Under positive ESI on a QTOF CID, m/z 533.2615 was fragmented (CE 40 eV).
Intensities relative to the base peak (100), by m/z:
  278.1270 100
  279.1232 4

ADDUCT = [2M+Na]+
NEUTRAL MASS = 255.1372
FORMULA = C15H17N3O
FRAGMENTS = 278.1270 C15H17N3NaO+
